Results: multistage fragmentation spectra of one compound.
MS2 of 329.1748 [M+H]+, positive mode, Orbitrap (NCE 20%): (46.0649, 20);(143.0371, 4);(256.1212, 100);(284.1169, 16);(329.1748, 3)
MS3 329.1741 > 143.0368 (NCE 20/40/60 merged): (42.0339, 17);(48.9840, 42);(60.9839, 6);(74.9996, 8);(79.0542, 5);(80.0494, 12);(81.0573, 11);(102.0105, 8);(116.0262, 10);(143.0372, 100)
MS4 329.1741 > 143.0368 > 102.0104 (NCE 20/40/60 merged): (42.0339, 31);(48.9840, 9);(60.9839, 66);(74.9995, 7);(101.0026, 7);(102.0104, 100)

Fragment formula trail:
C15H26ClN4O2+ -(C9H18N2O2)-> C6H8ClN2+ -(C2H3N)-> C4H5ClN+
Which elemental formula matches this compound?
C15H25ClN4O2
Connectivity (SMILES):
Cc1nn(CC(=O)NC(CC(C)C)C(=O)N(C)C)c(C)c1Cl
